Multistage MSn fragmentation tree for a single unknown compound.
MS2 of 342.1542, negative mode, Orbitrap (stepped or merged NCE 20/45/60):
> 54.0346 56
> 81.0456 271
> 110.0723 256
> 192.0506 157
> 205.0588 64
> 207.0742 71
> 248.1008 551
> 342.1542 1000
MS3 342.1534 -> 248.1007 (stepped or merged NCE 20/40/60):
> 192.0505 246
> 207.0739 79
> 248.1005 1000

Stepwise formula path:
C18H18F2N5- -(C5H6N2)-> C13H12F2N3-
Fragmented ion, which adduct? [M-H]-
Which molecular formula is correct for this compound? C18H19F2N5
Inferred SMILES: Cc1cn[nH]c1CNC1CCc2nc(-c3ccc(F)cc3F)cn2C1
